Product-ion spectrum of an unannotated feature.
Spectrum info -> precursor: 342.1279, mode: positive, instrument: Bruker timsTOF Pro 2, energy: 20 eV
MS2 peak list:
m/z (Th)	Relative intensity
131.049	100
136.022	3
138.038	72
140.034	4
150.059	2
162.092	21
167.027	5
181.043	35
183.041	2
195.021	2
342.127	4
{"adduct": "[M+H]+", "formula": "C18H19N3O2S", "rdbe": "11", "groups": "urea, benzene ring, furan, thiazole", "smiles": "C1CC1C(NC(=O)N(C)Cc1cc2ccccc2o1)c1nccs1", "name": "3-[(1-benzofuran-2-yl)methyl]-1-[cyclopropyl(1,3-thiazol-2-yl)methyl]-3-methylurea"}
